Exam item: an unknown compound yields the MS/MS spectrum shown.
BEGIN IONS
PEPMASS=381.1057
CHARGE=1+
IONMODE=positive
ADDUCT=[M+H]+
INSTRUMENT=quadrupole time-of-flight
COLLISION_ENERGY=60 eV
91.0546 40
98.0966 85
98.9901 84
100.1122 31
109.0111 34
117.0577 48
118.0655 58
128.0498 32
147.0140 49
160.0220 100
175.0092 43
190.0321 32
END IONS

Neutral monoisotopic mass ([M+H]+): 381.1057 - 1.0073 = 380.0984 Da
Mass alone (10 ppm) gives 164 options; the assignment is C16H20N4O3S2, error +1.9 ppm, RDBE 9.
Peak-by-peak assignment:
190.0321 C10H8NOS+, loss of C6H13N3O2S
147.0140 C8H5NS+, loss of C8H16N3O3S
100.1122 C6H14N+, loss of C10H7N3O3S2
98.0966 C6H12N+, loss of C10H9N3O3S2
Matched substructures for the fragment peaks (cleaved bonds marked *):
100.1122 *N1CCC(C)CC1
98.0966 *N1CCC(C)CC1
The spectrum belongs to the C16H20N4O3S2 compound c1(NC(=O)c2snnc2C)ccc(S(=O)(=O)N2CCC(C)CC2)cc1.
